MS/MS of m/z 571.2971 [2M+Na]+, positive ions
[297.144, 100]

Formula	C13H18N6O
Fragments	297.144 C13H18N6NaO+
Instrument	Bruker timsTOF Pro 2
Collision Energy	40 eV
Ccs	228.8
